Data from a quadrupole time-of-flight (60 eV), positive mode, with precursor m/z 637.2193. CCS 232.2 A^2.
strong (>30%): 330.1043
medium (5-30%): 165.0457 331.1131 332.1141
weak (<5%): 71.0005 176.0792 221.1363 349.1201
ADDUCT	[2M+Na]+
FORMULA	C15H18FN3OS
SMILES	N(C)(Cc1csc(C)n1)C(=O)NC(C)c1ccc(F)cc1
